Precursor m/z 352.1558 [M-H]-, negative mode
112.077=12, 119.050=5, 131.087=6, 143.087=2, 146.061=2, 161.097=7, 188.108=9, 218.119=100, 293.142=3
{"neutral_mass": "353.1627", "formula": "C21H23NO4", "fragments": "218.119 C13H16NO2-, 188.108 C12H14NO-, 161.097 C11H13O-, 131.087 C10H11-, 112.077 C6H10NO-", "rdbe": "11", "smiles": "CN(Cc1ccc(C(=O)O)cc1)C(=O)C1CCCOC1c1ccccc1", "instrument": "Bruker timsTOF Pro 2", "collision_energy": "40 eV", "ccs": "194.7"}
